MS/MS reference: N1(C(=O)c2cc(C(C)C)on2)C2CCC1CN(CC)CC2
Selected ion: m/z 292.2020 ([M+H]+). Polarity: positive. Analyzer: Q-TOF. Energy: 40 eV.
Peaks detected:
# above 30% of base peak
138.0555
# 5-30%
81.0701,86.0966,110.0970,153.1028,155.0823,181.1343,292.2029
